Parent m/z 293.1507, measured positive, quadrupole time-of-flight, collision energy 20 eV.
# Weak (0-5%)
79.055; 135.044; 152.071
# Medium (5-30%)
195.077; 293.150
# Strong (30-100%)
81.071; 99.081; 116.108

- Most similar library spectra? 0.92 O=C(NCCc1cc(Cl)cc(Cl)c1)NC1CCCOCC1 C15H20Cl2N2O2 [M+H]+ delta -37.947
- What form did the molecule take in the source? [M+H]+
- Monoisotopic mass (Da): 292.1423
- Provide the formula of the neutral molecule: C15H20N2O4
- What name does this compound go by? 4-({[(oxepan-4-yl)carbamoyl]amino}methyl)benzoic acid
- 2D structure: O=C(NCc1ccc(C(=O)O)cc1)NC1CCCOCC1
